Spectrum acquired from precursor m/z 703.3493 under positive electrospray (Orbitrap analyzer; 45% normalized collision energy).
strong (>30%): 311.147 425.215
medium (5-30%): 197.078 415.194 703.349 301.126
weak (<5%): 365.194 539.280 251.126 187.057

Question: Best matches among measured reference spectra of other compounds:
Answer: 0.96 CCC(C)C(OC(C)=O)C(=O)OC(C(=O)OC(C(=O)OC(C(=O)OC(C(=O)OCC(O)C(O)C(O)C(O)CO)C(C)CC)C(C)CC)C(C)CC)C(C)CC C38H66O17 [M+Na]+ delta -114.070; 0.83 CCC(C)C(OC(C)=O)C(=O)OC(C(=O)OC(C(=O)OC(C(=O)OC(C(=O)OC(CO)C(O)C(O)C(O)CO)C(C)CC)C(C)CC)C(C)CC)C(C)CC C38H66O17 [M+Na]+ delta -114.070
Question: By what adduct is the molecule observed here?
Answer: [M+Na]+
Question: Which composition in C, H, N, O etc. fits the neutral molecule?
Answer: C32H56O15
Question: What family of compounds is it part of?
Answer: Peptidomimetics / Depsipeptides
Question: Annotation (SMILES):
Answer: CCC(C)C(OC(C)=O)C(=O)OC(C(=O)OC(C(=O)OC(C(=O)OCC(O)C(O)C(O)C(O)CO)C(C)CC)C(C)CC)C(C)CC
